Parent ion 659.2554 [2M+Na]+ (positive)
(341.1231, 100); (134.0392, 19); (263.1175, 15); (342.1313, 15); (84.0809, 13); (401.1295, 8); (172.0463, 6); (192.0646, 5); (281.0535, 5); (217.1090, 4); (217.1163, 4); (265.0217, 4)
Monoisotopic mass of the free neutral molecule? 318.1328
Which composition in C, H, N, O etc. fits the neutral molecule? C15H18N4O4
Name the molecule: 3-hydroxy-1-{[3-(2-methoxypyridin-4-yl)-1,2,4-oxadiazol-5-yl]methyl}azepan-2-one
Putative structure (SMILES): COc1cc(-c2noc(CN3CCCCC(O)C3=O)n2)ccn1
Which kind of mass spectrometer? Bruker timsTOF Pro 2
Collision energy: 60 eV
Collision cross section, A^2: 237.1
